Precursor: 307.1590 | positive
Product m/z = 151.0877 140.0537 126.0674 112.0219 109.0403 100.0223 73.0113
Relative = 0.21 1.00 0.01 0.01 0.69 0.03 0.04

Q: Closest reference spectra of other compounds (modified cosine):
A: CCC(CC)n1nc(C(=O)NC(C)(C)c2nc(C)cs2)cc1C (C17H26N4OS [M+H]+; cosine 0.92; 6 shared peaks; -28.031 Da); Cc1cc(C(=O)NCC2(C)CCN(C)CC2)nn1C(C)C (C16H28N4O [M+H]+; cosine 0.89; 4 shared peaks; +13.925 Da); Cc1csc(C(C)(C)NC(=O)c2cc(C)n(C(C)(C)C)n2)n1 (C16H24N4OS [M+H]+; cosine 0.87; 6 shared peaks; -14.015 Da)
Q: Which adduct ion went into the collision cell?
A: [M+H]+
Q: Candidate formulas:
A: C15H22N4OS (+1.0 ppm), C20H19FN2 (-4.9 ppm), C14H26O5S (+5.3 ppm), C8H19FN10S (+6.0 ppm), C11H22N4O6 (-7.2 ppm); 25 CHNOPSFCl formulas within 10 ppm
Q: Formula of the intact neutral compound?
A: C15H22N4OS
Q: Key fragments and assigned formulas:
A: 151.0877 C8H11N2O+; 140.0537 C7H10NS+; 109.0403 C5H5N2O+
Q: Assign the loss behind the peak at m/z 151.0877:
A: C7H12N2S
Q: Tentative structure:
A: Cc1cnc(C(C)(C)NC(=O)c2cnn(C(C)C)c2C)s1
Q: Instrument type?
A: Bruker timsTOF Pro 2
Q: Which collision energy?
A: 40 eV
Q: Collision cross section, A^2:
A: 177.2
